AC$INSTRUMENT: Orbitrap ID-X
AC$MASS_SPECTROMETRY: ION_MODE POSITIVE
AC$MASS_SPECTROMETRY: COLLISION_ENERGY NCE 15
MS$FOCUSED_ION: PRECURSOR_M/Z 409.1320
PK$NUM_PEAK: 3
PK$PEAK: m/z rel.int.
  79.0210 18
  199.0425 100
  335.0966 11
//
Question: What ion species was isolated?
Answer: [M+H]+
Question: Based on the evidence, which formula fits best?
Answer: C20H24O7S
Question: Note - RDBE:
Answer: 9
Question: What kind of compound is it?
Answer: Phenylpropanoids and polyketides / Phenylpropanoic acids
Question: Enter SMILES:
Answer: CCOC(Cc1ccc(OCCc2ccc(OS(C)(=O)=O)cc2)cc1)C(=O)O
Question: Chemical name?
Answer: Tesaglitazar
